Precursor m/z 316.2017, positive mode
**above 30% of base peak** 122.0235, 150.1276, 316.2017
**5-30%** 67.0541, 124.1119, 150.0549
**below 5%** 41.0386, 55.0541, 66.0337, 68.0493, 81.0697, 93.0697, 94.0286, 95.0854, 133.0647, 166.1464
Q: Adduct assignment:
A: [M+H]+
Q: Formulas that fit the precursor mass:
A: C18H25N3O2 (-0.8 ppm), C15H29ClF3N (+1.1 ppm), C10H27ClFN7O (-1.7 ppm), C11H25N9S (-3.0 ppm), C13H25F4N3O (+3.3 ppm); 11 CHNOPSFCl formulas within 5 ppm
Q: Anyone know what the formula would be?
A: C18H25N3O2
Q: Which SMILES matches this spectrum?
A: CCOc1ccc(C(=O)N2CC(N3CC4CCCC4C3)C2)cn1
Q: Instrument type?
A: Orbitrap ID-X, MSn scans merged into one pseudo-MS2
Q: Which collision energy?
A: merged NCE 15/20/30/40/60
